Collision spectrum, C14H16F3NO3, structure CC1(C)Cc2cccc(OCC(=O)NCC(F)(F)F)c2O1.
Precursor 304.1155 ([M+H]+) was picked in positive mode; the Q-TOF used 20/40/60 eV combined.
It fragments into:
77.039[15] (C6H5+),79.054[7] (C6H7+),91.055[20] (C7H7+),100.037[6] (C2H5F3N+),103.055[8] (C8H7+),107.050[13] (C7H7O+),117.070[5] (C9H9+),119.086[9] (C9H11+),123.044[5] (C7H7O2+),131.050[8] (C9H7O+),135.045[88],147.081[10],149.061[14],164.084[12],177.092[100],304.116[15] (C14H17F3NO3+)
Collision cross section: 165.0
